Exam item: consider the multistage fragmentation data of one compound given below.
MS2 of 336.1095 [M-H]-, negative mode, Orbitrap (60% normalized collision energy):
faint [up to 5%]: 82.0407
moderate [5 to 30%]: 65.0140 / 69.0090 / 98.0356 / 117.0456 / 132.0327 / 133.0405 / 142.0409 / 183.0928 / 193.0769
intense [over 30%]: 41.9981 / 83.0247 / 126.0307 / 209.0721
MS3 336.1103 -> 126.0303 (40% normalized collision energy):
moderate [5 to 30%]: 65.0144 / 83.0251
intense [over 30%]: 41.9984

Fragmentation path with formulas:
C17H14N5O3- -(C13H10N2O)-> C4H4N3O2-
FORMULA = C17H15N5O3
SMILES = c1cccc(Nc2ccccc2NC(=O)c2[nH]c(=O)[nH]c(=O)c2N)c1
